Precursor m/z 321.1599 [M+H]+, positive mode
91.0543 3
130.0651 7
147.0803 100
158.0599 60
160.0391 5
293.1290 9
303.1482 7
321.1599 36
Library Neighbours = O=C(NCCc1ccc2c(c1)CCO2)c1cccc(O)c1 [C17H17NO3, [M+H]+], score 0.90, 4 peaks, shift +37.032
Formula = C20H20N2O2
Precursor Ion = C20H21N2O2+
Fragments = 303.1482 C20H19N2O+; 293.1290 C18H17N2O2+; 158.0599 C10H8NO+; 147.0803 C10H11O+; 130.0651 C9H8N+
Diagnostic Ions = 91.0543 = benzyl/tropylium
Smiles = CCCc1ccc(C(=O)NCc2ccc(-c3ccoc3)nc2)cc1
Instrument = Orbitrap ID-X
Collision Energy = NCE 45%
